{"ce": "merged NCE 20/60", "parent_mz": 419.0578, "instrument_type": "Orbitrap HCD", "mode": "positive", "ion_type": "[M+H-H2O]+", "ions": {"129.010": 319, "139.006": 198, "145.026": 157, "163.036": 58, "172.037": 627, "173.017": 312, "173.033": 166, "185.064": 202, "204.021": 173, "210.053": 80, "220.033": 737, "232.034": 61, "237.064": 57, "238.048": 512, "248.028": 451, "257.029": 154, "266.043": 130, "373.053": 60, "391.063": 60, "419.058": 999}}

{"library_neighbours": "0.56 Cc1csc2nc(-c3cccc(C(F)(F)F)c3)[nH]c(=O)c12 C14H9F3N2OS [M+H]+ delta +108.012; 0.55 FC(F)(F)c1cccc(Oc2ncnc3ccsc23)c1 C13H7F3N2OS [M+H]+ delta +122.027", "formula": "C19H13BClF3N2O4", "name": "HSL-IN-1", "smiles": "O=C(Nc1ccc(Cl)cc1B(O)O)c1ccc(Oc2ccc(C(F)(F)F)cc2)nc1"}
